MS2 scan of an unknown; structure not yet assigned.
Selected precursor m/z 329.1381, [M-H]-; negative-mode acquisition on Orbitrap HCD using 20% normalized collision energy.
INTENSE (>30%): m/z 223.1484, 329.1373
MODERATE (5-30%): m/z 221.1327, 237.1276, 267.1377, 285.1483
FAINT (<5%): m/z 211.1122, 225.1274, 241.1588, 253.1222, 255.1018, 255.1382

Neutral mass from [M-H]-: 329.1381 + 1.0073 = 330.1454 Da.
Within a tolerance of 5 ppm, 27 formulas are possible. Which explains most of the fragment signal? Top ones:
C9H20F2N6O5 -2.9 ppm, 100%
C19H22O5 -4.1 ppm, 100%
C10H24FN4O5P -4.4 ppm, 100%
Parsimony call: C19H22O5 (-4.1 ppm, RDBE 9) beats C9H20F2N6O5, which covers the fragments equally but needs more heteroatom kinds.
Going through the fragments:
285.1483 C18H21O3-, loss of carbon dioxide (CO2)
267.1377 C18H19O2-, loss of CH2O3
241.1588 C17H21O-, loss of C2O4
237.1276 C17H17O-, loss of C2H4O4
223.1484 C17H19-, loss of C2H2O5
221.1327 C17H17-, loss of C2H4O5
211.1122 C15H15O-, loss of C4H6O4
Pieces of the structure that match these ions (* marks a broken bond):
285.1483 *C1C2C3(C=CC(O)C2(C)C(=O)O3)C2CCC3CC12CC3=C
267.1377 *C1C2C3(C=CC(*)C2(C)C(=O)O3)C2CCC3CC12CC3=C
Natural-product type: Terpenoids; Diterpenoids
Identified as Gibberellin A7 (C19H22O5); SMILES: C=C1CC23CC1CCC2C12C=CC(O)C(C)(C(=O)O1)C2C3C(=O)O
